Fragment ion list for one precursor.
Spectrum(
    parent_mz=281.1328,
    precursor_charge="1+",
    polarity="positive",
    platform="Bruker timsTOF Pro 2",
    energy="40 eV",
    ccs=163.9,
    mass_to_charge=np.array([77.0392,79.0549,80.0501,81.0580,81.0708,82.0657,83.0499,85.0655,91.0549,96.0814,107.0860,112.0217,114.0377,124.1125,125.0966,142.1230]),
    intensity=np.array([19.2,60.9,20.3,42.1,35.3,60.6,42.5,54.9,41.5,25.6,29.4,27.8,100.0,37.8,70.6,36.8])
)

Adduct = [M+H]+
Formula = C14H20N2O2S
Name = 1-(4-methylthiophen-3-yl)-3-[1-(oxan-2-yl)cyclopropyl]urea
Smiles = Cc1cscc1NC(=O)NC1(C2CCCCO2)CC1
